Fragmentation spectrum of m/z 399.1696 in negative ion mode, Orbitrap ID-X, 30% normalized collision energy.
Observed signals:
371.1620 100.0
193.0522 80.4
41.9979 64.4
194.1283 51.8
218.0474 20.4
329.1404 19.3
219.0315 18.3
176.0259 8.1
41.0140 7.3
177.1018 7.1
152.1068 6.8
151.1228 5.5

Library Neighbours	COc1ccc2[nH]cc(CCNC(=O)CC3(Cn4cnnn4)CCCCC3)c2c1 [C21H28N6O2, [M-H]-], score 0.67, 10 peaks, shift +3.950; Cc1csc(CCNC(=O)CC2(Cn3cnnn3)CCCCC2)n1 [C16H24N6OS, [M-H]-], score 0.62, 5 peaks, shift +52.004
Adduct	[M-H]-
Neutral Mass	400.1778
Formula	C20H25ClN6O
Groups	amide, benzene ring, indole, aryl chloride
Smiles	O=C(CC1(Cn2cnnn2)CCCCC1)NCCc1c[nH]c2ccc(Cl)cc12
